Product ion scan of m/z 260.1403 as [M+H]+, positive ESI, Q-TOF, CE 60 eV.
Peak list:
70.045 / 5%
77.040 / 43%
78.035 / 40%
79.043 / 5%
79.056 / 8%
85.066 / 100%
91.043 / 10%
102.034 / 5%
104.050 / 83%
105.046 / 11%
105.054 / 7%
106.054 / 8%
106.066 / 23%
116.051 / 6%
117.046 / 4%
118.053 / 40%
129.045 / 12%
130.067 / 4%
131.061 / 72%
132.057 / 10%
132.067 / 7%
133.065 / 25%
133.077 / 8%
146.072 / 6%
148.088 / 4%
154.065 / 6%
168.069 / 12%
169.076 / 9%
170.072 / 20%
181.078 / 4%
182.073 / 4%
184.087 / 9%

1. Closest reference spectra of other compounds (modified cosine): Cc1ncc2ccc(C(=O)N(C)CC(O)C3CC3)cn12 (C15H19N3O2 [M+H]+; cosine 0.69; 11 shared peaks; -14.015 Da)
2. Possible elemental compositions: C12H22NO3P (-2.7 ppm), C14H17N3O2 (+3.7 ppm), C8H19F2N3O4 (-5.2 ppm), C11H21N3O2S (-9.4 ppm); 13 CHNOPSFCl formulas within 10 ppm
3. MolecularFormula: C14H17N3O2
4. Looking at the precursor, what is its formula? C14H18N3O2+
5. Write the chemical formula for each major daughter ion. 104.050 C7H6N+; 85.066 C5H9O+; 77.040 C6H5+
6. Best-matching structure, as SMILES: CCc1cccnc1-c1noc(C(OC)C2CC2)n1
